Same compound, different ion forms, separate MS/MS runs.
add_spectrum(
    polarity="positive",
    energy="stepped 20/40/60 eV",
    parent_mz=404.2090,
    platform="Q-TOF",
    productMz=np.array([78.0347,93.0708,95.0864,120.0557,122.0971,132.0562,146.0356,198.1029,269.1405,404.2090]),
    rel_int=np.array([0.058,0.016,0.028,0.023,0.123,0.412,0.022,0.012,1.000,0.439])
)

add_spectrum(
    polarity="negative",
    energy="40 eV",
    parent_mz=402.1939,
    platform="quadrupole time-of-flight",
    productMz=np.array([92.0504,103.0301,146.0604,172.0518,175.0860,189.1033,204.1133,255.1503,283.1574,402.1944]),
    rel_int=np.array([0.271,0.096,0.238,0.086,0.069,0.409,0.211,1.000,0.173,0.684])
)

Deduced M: 403.2017 from 404.2090 as [M+H]+; 403.2012 from 402.1939 as [M-H]-.
- Provide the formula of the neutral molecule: C23H25N5O2
- Interpreted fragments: from the [M-H]- precursor, 255.1503 C16H19N2O-; 204.1133 C11H14N3O-; 189.1033 C11H13N2O-; 146.0604 C9H8NO-; 92.0504 C6H6N-
- Structure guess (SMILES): O=C(CCN1CC2CCCC2(c2nc(-c3cccnc3)no2)C1)Nc1ccccc1
- Identify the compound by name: 3-[(3aS,6aS)-3a-[3-(pyridin-3-yl)-1,2,4-oxadiazol-5-yl]-octahydrocyclopenta[c]pyrrol-2-yl]-N-phenylpropanamide
